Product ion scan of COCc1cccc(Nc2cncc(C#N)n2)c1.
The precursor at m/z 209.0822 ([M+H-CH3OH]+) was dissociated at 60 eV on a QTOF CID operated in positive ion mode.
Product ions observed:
Mz <- c(75.0238, 77.0143, 77.0392, 89.0392, 101.0388, 102.0343, 103.0417, 104.0245, 114.0339, 128.0494, 153.0452, 180.0561)
h <- c(0.099, 1.000, 0.360, 0.569, 0.081, 0.126, 0.080, 0.080, 0.099, 0.093, 0.137, 0.106)
Ion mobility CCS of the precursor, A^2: 143.1
